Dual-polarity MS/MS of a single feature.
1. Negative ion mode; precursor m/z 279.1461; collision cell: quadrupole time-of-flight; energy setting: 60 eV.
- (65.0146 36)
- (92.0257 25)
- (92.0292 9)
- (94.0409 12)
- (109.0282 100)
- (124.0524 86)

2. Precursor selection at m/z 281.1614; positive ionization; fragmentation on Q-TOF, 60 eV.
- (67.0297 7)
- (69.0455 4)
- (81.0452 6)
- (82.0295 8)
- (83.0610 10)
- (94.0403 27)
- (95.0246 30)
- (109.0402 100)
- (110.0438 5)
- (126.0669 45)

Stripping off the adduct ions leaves 280.1534 from 279.1461 as [M-H]-; 280.1541 from 281.1614 as [M+H]+.
1. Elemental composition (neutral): C13H20N4O3
2. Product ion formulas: from the [M-H]- precursor, 124.0524 C5H6N3O-; 109.0282 C6H5O2-; 94.0409 C4H4N3-; 92.0257 C4H2N3-; 65.0146 C3HN2-
3. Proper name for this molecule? 1-(2,2-dimethyloxan-4-yl)-3-(2-methoxypyrimidin-4-yl)urea
4. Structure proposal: COc1nccc(NC(=O)NC2CCOC(C)(C)C2)n1
